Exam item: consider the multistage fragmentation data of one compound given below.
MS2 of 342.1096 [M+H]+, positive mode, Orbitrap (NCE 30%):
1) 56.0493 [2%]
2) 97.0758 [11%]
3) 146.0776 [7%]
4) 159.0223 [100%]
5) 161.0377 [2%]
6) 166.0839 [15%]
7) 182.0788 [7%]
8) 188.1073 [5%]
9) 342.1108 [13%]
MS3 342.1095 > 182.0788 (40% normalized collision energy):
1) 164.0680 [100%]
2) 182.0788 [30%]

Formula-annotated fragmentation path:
C12H19F3N3O3S+ -(C5H8N2O2S)-> C7H11F3NO+
Formula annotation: C12H18F3N3O3S. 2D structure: C1CN(S(=O)(=O)c2cnn(C)c2C)CCC(O)(C(F)(F)F)C1.
